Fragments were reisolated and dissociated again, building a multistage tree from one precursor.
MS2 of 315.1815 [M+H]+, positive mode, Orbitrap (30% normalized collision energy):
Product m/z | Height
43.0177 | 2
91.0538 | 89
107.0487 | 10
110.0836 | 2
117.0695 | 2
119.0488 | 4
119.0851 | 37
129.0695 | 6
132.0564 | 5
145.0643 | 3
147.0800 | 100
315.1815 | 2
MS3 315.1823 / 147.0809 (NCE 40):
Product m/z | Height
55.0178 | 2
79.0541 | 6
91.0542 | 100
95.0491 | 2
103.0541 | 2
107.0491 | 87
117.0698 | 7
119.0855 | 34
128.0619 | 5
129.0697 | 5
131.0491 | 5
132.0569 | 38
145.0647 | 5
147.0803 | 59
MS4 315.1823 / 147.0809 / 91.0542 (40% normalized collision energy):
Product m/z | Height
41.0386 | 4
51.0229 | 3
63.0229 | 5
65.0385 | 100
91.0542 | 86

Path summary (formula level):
C17H23N4O2+, minus C7H12N4O gives C10H11O+, minus C3H4O gives C7H7+
Predicted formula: C17H22N4O2. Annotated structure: c1ccc(OC2CC2)c(Cn2cc(CN3CCOCC3)nn2)c1.
